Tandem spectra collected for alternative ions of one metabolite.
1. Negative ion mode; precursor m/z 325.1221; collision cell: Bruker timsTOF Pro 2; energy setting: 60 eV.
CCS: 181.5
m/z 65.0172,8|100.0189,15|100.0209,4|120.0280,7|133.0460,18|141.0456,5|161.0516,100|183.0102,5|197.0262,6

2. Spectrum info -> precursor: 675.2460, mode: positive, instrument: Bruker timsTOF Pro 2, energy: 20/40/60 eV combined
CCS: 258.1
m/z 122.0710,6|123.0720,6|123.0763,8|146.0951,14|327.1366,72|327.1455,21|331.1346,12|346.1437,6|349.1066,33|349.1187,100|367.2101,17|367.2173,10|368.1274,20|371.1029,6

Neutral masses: 326.1294 from 325.1221 as [M-H]-; 326.1284 from 675.2460 as [2M+Na]+.
FORMULA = C16H15FN6O
FRAGMENTS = from the [M-H]- precursor, 161.0516 C9H6FN2-; 141.0456 C9H5N2-
SMILES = O=C(NCc1nnc2n1CCC2)c1cc(-c2ccc(F)cc2)[nH]n1
